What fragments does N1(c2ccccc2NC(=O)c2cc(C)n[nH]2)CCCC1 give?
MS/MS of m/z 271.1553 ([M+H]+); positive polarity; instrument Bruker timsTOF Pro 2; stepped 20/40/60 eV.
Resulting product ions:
* 95.061 -> 38;
* 109.040 -> 87;
* 119.061 -> 12;
* 157.077 -> 9;
* 161.108 -> 32;
* 163.124 -> 12;
* 253.145 -> 46;
* 271.156 -> 100
